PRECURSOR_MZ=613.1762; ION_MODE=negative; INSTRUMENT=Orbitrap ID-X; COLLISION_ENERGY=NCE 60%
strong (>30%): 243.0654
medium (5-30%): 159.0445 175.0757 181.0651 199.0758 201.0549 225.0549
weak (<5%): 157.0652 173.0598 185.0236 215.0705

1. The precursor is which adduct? [M+HCOO]-
2. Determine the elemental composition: C26H32O14
3. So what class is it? Stilbenes / Stilbene glycosides
4. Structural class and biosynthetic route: Shikimates and Phenylpropanoids / Stilbenoids
5. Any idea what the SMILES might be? OCC1OC(Oc2cc(O)cc(C=Cc3ccc(OC4OC(CO)C(O)C(O)C4O)cc3O)c2)C(O)C(O)C1O
6. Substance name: Mulberroside A
